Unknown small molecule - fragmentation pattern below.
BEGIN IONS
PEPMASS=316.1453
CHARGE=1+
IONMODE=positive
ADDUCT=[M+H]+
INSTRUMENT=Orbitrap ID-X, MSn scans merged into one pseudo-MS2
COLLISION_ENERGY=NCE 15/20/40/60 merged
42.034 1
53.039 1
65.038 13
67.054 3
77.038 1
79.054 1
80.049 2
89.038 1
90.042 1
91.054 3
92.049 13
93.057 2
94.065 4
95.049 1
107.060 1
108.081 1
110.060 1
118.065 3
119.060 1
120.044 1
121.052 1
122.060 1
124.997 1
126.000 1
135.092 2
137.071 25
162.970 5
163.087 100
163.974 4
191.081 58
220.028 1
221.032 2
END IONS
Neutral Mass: 315.1383
Fragments: 191.081 C10H11N2O2+; 163.087 C9H11N2O+; 137.071 C7H9N2O+; 92.049 C6H6N+; 91.054 C7H7+
Formula: C17H18FN3O2
Groups: amide; benzene ring; aryl fluoride
Smiles: Cc1ccc(F)cc1NC(=O)C(C)n1nc2c(cc1=O)CCC2
